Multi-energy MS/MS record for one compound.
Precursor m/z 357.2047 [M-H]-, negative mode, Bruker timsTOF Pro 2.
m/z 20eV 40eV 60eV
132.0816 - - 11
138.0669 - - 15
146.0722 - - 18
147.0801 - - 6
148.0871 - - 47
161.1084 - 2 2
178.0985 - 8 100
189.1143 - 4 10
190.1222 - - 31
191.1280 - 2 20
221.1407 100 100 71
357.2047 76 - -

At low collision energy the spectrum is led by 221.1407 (C11H17N4O-); at high energy, 178.0985 (C9H12N3O-) takes over.
Molecular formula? C18H26N6O2
Proposed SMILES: CCn1cc(CC(=O)N2CC(c3nc(COC)n[nH]3)C(C3CC3)C2)cn1
